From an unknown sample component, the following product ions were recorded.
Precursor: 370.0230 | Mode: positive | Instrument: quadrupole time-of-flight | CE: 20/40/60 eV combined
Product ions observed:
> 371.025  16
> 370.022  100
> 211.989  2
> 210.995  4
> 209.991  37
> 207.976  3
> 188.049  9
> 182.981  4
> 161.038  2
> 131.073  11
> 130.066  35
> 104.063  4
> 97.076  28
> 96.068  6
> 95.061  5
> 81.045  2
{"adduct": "[M+H]+", "neutral_mass": "369.0147", "fragments": "209.991 C9H9BrN+, 130.066 C9H8N+, 97.076 C5H9N2+, 96.068 C5H8N2+, 95.061 C5H7N2+", "formula": "C14H16BrN3O2S", "groups": "sulfonamide, benzene ring, pyrazole, aryl bromide", "smiles": "C1CN(S(=O)(=O)c2c(C)cnn2C)Cc2c(Br)cccc21", "name": "8-bromo-2-[(1,4-dimethyl-1H-pyrazol-5-yl)sulfonyl]-1,2,3,4-tetrahydroisoquinoline"}
